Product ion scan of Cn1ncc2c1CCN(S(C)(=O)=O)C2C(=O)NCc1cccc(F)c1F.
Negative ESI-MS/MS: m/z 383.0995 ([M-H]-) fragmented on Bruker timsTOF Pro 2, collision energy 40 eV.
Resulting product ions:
• (149.027,4%)
• (113.022,10%) (C6H3F2-)
• (113.020,3%)
• (93.997,4%) (CH4NO2S-)
• (78.986,100%) (CH3O2S-)
• (63.963,23%) (O2S-)
CCS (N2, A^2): 191.2
